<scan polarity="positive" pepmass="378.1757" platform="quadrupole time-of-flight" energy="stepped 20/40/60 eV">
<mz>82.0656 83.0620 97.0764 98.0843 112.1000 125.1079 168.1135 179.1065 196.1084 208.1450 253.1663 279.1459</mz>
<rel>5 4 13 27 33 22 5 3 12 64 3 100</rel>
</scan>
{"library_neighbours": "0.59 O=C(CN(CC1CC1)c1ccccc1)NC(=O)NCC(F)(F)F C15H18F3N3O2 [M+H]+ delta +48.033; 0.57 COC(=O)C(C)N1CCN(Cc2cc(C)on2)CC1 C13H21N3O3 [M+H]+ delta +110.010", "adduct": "[M+H]+", "neutral_mass": "377.1675", "candidate_formulas": "C10H26ClF2N9S (-1.1 ppm), C15H22F3N5O3 (+2.5 ppm), C10H25F2N7O4S (+7.3 ppm), C15H28N3O6P (-8.3 ppm), C14H30Cl2FN3O3 (+9.5 ppm); 74 CHNOPSFCl formulas within 10 ppm", "formula": "C15H22F3N5O3", "fragments": "279.1459 C13H19N4O3+, 112.1000 C6H12N2+, 98.0843 C5H10N2+", "smiles": "Cc1cc(CN2CCN(C(C)C(=O)NC(=O)NCC(F)(F)F)CC2)no1"}
